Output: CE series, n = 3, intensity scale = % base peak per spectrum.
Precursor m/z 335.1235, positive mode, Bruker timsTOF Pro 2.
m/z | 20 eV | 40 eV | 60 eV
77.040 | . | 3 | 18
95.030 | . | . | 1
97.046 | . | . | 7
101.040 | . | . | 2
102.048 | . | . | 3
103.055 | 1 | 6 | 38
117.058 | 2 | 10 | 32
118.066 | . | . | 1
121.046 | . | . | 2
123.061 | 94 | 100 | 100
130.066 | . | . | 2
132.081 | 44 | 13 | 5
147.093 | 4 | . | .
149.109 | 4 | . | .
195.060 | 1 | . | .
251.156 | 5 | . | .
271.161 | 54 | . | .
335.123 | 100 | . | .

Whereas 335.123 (C17H20FN2O2S+) is the most intense fragment under gentle conditions, 123.061 (C8H8F+) prevails under harsh ones.
ADDUCT: [M+H]+
FRAGMENTS: 123.061 C8H8F+
FORMULA: C17H19FN2O2S
SMILES: Cc1ccc(CS(=O)(=O)NCC2(c3ccccn3)CC2)c(F)c1
